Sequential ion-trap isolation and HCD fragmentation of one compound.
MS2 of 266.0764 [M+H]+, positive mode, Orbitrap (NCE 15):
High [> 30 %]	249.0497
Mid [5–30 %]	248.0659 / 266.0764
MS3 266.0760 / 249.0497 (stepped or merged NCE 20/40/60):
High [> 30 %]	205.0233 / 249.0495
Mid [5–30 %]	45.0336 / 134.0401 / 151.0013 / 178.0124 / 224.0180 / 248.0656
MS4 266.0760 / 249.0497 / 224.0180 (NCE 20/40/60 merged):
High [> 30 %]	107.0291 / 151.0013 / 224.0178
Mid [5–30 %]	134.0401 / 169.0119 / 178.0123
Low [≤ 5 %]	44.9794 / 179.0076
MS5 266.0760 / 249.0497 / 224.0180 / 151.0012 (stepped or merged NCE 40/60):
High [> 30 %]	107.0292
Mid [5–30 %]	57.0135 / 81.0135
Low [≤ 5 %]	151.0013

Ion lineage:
C12H13FN3OS+, minus H3N gives C12H10FN2OS+
formula: C12H12FN3OS
class: Azoles / Thiazoles
smiles: NCCNC(=O)c1ncsc1-c1cccc(F)c1
